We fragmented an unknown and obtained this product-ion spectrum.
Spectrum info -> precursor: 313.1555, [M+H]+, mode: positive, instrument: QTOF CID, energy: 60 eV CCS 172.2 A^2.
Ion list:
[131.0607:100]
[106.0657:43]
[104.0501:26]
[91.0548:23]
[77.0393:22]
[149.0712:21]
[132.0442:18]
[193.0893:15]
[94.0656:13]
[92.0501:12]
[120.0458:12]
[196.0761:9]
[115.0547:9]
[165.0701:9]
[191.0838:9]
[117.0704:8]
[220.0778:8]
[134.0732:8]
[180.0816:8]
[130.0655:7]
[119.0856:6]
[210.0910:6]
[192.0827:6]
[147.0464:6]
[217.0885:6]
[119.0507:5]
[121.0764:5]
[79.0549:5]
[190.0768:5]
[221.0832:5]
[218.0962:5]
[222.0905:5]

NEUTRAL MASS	312.1474
PRECURSOR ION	C18H21N2O3+
FRAGMENTS	131.0607 C8H7N2+, 106.0657 C7H8N+, 104.0501 C7H6N+, 91.0548 C7H7+, 77.0393 C6H5+
DIAGNOSTIC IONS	91.0548 = benzyl/tropylium, 77.0393 = phenyl
FORMULA	C18H20N2O3
RDBE	10
GROUPS	amide; methoxy; aniline nitrogen; benzene ring
SMILES	COc1cc(CNc2cccc(C(N)=O)c2)c2c(c1)CC(C)O2
